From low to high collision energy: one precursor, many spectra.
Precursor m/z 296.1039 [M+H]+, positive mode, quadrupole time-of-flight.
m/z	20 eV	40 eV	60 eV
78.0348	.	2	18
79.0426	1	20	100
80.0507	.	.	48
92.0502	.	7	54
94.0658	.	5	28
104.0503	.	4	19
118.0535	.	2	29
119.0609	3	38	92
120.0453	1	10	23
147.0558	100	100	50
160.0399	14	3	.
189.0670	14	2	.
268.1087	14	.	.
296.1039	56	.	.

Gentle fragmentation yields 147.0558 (C8H7N2O+) as the main ion, while stronger fragmentation makes 79.0426 (C5H5N+) the main ion.
Major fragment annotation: 268.1087 C15H14N3O2+; 189.0670 C10H9N2O2+; 147.0558 C8H7N2O+; 120.0453 C7H6NO+; 119.0609 C7H7N2+; 118.0535 C7H6N2+; 104.0503 C7H6N+; 94.0658 C6H8N+
Best-fit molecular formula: C16H13N3O3
Resolved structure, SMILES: Cc1cccc(O)c1NC(=O)c1cc(-c2ccncc2)on1
